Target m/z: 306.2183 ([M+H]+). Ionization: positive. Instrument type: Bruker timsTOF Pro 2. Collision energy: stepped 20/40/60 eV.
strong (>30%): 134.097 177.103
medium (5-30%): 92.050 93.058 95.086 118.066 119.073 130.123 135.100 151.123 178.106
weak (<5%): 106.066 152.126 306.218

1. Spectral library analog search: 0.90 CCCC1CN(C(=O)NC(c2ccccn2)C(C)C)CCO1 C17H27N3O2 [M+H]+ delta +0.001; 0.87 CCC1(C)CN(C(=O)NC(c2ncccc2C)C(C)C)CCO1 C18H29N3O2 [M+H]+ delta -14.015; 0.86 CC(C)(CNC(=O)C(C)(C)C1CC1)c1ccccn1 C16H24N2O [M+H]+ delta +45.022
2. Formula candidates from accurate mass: C17H27N3O2 (+2.3 ppm), C16H32ClNO2 (-3.7 ppm), C10H24FN9O (+7.3 ppm); 9 CHNOPSFCl formulas within 10 ppm
3. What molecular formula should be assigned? C17H27N3O2
4. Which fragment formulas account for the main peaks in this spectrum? 177.103 C10H13N2O+; 151.123 C9H15N2+; 134.097 C9H12N+; 130.123 C7H16NO+; 93.058 C6H7N+
5. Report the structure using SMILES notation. CC(C)C(NC(=O)NC1CCCCC1CO)c1ccccn1
6. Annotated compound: 3-[2-(hydroxymethyl)cyclohexyl]-1-[2-methyl-1-(pyridin-2-yl)propyl]urea
